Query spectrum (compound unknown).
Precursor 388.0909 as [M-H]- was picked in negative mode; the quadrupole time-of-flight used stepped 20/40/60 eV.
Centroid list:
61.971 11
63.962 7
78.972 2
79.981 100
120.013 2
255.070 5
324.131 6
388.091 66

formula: C17H19N5O2S2
groups: aniline nitrogen; sulfonamide; pyridine; pyrrolidine; thiophene; pyrimidine
smiles: Cc1sc2nc(-c3cccnc3)nc(N3CCC(S(N)(=O)=O)C3)c2c1C
